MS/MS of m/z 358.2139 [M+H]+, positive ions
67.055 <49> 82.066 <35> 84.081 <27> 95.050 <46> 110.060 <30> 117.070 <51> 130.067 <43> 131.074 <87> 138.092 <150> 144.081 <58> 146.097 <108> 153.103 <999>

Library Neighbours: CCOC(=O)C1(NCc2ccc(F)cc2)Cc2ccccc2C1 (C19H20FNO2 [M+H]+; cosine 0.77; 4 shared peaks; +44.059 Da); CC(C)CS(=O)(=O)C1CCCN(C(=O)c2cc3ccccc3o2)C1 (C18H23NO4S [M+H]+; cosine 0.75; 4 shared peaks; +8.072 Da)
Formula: C20H27N3O3
Fragments: 153.103 C8H13N2O+; 146.097 C10H12N+; 138.092 C8H12NO+
Smiles: Cc1ccccc1C1CN(CCN2C(=O)NC3(CCCC3)C2=O)CCO1
Instrument: Bruker timsTOF Pro 2
Collision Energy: 60 eV
